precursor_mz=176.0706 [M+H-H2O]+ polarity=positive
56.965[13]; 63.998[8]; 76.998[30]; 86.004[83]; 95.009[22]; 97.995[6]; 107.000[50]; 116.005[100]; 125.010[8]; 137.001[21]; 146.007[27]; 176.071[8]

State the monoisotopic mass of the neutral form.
193.0739
State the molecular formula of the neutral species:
C10H11NO3
Identify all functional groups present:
carboxylic acid, amide, benzene ring
Best-matching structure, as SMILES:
CCC(=O)Nc1cccc(C(=O)O)c1
MS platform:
Orbitrap ID-X
CE:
merged NCE 15/20/60
